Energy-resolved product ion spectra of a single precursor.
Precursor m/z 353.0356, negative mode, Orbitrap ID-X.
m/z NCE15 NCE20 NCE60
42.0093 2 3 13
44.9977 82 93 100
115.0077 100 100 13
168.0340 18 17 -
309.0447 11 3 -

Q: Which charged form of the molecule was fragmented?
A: [M+HCOO]-
Q: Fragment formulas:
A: 309.0447 C8H9N10S2-
Q: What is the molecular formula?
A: C8H8N10S2
Q: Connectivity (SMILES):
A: Cn1nnnc1Sc1ccc(Sc2nnnn2C)nn1
